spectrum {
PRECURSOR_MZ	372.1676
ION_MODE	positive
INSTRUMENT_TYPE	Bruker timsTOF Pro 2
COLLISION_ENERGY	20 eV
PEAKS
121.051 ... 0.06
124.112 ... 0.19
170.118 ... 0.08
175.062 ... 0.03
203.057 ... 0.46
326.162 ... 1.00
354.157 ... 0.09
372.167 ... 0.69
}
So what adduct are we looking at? [M+H]+
Which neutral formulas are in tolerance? C18H21N5O4 (+2.6 ppm), C20H28Cl2FN (+5.5 ppm), C17H25NO8 (+6.2 ppm); 68 CHNOPSFCl formulas within 10 ppm
Elemental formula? C18H21N5O4
Can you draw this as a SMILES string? O=C(O)C1CC2CCCCC2N1C(=O)CCc1nc(-c2ncccn2)no1
